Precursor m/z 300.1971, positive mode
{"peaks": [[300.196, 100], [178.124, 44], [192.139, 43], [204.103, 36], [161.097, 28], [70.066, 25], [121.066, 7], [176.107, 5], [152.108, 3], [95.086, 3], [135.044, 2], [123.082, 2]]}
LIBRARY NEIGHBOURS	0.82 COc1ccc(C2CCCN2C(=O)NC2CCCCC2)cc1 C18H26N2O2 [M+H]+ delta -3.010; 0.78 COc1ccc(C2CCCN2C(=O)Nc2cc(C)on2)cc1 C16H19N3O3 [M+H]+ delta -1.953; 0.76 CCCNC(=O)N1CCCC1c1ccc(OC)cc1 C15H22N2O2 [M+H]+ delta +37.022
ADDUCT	[M+H-H2O]+
NEUTRAL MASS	317.1991
CANDIDATE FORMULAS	C16H28FNO4 (+0.5 ppm), C17H24FN5 (-3.7 ppm), C19H27NO3 (+4.1 ppm), C17H29F2NS (+4.8 ppm), C14H28ClN5O (+6.8 ppm); 13 CHNOPSFCl formulas within 10 ppm
FORMULA	C19H27NO3
PRECURSOR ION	C19H26NO2+
FRAGMENTS	204.103 C12H14NO2+, 192.139 C12H18NO+, 178.124 C11H16NO+, 176.107 C11H14NO+, 161.097 C11H13O+, 152.108 C9H14NO+, 121.066 C8H9O+, 70.066 C4H8N+
SMILES	C1(c2ccccc2OC)CCCN1C(=O)CC1(O)CCCCC1
INSTRUMENT	Bruker timsTOF Pro 2
COLLISION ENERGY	20 eV
CCS	171.5
